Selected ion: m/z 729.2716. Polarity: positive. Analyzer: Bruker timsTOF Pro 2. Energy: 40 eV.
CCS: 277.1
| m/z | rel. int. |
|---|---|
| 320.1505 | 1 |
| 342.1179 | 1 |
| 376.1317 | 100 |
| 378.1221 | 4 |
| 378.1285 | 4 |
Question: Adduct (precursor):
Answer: [2M+Na]+
Question: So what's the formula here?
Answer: C16H23N3O4S
